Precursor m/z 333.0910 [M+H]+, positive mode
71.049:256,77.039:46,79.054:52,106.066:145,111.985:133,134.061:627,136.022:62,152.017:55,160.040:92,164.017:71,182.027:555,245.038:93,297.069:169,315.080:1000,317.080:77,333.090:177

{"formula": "C16H16N2O4S", "fragments": "315.080 C16H15N2O3S+; 297.069 C16H13N2O2S+; 182.027 C8H8NO2S+; 134.061 C8H8NO+; 71.049 C4H7O+", "smiles": "c1cc(NC(=O)c2csc(C3CCCO3)n2)c(C(=O)O)cc1C", "name": "5-methyl-2-[2-(oxolan-2-yl)-1,3-thiazole-4-amido]benzoic acid", "instrument": "Bruker timsTOF Pro 2", "collision_energy": "stepped 20/40/60 eV", "ccs": "177.7"}
